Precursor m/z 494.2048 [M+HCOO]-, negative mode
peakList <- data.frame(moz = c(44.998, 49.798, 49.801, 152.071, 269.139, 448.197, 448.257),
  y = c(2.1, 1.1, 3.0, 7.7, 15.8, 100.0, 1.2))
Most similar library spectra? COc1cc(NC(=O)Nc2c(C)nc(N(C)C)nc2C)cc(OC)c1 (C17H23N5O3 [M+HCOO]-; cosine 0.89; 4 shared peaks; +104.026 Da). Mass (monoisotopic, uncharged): 449.2063. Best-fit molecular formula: C24H27N5O4. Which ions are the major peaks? 448.197 C24H26N5O4-. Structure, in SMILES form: COc1ccc(-c2ccc(N3CCN(C(=O)Nc4cc(OC)cc(OC)c4)CC3)nn2)cc1. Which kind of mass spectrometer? Orbitrap ID-X. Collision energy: NCE 15.
